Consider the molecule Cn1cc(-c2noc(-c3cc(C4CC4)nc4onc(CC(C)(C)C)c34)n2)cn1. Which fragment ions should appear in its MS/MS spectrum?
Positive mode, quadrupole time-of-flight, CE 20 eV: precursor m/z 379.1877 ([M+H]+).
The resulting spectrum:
(187.0508,61),(257.1293,18),(282.0990,3),(309.1101,100),(379.1891,28)
Collision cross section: 198.2
